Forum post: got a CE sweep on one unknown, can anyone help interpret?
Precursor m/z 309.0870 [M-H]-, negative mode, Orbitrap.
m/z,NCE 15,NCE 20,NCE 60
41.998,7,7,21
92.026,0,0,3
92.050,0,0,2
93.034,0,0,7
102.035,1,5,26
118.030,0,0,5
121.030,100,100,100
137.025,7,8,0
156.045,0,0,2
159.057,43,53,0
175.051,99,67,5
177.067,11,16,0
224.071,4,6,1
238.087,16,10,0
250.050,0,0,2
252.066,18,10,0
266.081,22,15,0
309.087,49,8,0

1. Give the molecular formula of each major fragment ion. 266.081 C16H12NO3-, 252.066 C15H10NO3-, 238.087 C15H12NO2-, 177.067 C9H9N2O2-, 175.051 C9H7N2O2-, 159.057 C9H7N2O-, 121.030 C7H5O2-, 102.035 C7H4N-
2. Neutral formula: C17H14N2O4
3. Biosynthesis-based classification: Alkaloids > Anthranilic acid alkaloids
4. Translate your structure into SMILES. CN1C(=O)c2ccccc2NC(=O)C12OC2c1cccc(O)c1
5. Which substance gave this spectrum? (-)-Cyclopenol
6. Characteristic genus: Penicillium
